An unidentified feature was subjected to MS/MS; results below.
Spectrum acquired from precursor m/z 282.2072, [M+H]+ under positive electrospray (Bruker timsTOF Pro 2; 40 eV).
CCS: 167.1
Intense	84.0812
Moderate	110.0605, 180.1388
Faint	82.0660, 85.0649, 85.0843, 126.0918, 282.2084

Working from [M+H]+: M = 282.2072 - 1.0073 = 281.1999 Da.
Candidates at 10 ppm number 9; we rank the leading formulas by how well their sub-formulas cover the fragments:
C16H27NO3 +3.0 ppm, 95%
C10H28N5O2P +6.6 ppm, 87%
C9H24FN7O2 +8.4 ppm, 87%
C9H27N7OS +0.5 ppm, 81%
C16H27NO3 accounts for the largest share of fragment intensity and is selected (+3.0 ppm, RDBE 4).
Given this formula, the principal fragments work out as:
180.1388 C11H18NO+, loss of C5H10O2
110.0605 C6H8NO+, loss of C10H20O2
84.0812 C5H10N+, loss of C11H18O3; tetrahydropyridinium (piperidine type)
82.0660 C5H8N+, loss of C11H20O3
Substructure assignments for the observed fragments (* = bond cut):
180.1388 *C1CCN(C(=O)CCC2CC2)CC1
84.0812 *C1CCN(*)CC1
82.0660 *C1CCN(*)CC1
Output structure O=C(CCC1CC1)N1CCC(OCC2CCCO2)CC1, formula C16H27NO3.
